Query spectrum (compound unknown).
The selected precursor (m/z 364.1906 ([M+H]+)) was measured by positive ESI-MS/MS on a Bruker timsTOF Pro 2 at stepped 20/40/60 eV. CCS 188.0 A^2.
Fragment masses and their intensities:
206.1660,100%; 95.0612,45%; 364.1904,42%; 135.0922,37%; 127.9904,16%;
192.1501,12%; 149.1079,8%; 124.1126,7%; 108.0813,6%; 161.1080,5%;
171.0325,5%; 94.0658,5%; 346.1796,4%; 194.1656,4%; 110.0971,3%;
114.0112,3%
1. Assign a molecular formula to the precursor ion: C18H27ClN5O+
2. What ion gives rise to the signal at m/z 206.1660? C12H20N3+
3. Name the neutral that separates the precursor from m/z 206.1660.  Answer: C6H7ClN2O
4. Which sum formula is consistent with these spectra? C18H26ClN5O
5. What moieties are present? amide; tertiary amine; piperidine; pyrazole; aryl chloride
6. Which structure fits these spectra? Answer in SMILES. CCN1CCCC(CN(C)C(=O)c2cc(Cl)c[nH]2)C1c1cnn(C)c1
